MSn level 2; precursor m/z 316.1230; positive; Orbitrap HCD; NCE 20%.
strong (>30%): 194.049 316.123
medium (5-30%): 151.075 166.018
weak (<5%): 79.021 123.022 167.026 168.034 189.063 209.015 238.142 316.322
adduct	[M+H]+
neutral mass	315.1154
formula	C15H17N5OS
fragments	194.049 C7H8N5S+, 166.018 C5H4N5S+
name	8-{[2-(3,4-dimethylphenoxy)ethyl]sulfanyl}-9H-purin-6-ylamine
smiles	n1cnc2nc(SCCOc3ccc(C)c(C)c3)[nH]c2c1N
